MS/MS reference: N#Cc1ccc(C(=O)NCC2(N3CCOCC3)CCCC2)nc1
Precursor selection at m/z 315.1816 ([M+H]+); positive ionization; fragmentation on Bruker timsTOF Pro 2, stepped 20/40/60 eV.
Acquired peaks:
{"mz_values": [70.066, 76.019, 77.039, 79.055, 81.070, 88.076, 103.029, 130.041, 131.024, 148.051, 160.051, 228.114, 315.182], "intensity_values": [0.08, 0.03, 0.06, 0.31, 1.00, 0.87, 0.62, 0.04, 0.35, 0.52, 0.05, 0.54, 0.92], "annotation": ["C4H8N+", "C5H2N+", "C6H5+", "C6H7+", "C6H9+", "C4H10NO+", "C6H3N2+", "C7H4N3+", "C7H3N2O+", "C7H6N3O+", "C8H6N3O+", "C13H14N3O+", "C17H23N4O2+"]}
Ion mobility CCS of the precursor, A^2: 177.1
